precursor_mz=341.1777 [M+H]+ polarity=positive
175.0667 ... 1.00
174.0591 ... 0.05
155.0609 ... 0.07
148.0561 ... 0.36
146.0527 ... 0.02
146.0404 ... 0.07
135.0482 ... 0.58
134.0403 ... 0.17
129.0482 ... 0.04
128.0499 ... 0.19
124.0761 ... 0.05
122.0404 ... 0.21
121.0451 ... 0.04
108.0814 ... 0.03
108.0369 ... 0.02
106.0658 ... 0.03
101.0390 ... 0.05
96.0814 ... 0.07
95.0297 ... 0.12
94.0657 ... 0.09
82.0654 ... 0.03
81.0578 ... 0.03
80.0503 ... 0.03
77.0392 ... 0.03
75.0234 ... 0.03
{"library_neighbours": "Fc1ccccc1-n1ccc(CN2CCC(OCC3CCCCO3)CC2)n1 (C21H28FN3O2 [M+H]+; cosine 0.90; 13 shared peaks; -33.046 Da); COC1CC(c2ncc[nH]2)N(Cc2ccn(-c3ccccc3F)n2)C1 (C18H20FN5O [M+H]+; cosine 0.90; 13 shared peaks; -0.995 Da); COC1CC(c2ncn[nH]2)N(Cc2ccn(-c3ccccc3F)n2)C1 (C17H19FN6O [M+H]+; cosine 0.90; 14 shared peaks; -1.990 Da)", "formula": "C19H21FN4O", "fragments": "175.0667 C10H8FN2+, 128.0499 C9H6N+, 95.0297 C6H4F+", "smiles": "Cn1cccc1C1COCCN1Cc1ccn(-c2ccccc2F)n1", "instrument": "Bruker timsTOF Pro 2", "collision_energy": "60 eV", "ccs": "179.6"}
